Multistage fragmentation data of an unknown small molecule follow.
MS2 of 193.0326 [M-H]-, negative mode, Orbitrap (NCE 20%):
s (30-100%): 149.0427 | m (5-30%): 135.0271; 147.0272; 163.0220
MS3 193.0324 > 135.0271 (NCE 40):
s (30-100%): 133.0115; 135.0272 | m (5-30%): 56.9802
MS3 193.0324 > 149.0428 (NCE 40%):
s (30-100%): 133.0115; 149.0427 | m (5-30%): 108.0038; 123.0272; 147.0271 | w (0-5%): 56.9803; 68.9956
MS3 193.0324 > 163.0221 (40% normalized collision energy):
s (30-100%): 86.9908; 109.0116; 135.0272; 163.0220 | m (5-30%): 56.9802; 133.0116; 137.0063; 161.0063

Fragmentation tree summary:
C10H9O2S- -(C2H2O2)-> C8H7S-
C10H9O2S- -(CO2)-> C9H9S-
C10H9O2S- -(CH2O)-> C9H7OS-
{"formula": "C10H10O2S", "smiles": "O=C(O)C1CCSc2ccccc21", "name": "Thiochroman-4-carboxylic Acid"}
